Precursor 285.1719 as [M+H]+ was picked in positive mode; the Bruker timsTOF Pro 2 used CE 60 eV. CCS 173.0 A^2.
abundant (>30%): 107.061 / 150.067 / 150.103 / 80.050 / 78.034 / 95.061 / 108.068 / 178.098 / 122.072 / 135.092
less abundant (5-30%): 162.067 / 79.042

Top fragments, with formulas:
178.098 C9H12N3O+, 150.103 C8H12N3+, 135.092 C8H11N2+, 108.068 C6H8N2+, 107.061 C6H7N2+, 95.061 C5H7N2+, 80.050 C5H6N+, 78.034 C5H4N+
Proposed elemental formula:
C16H20N4O
Functional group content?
amide, aniline nitrogen, pyridine
Identify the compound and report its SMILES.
CCN(CC)c1ccc(CNC(=O)c2ccccn2)cn1
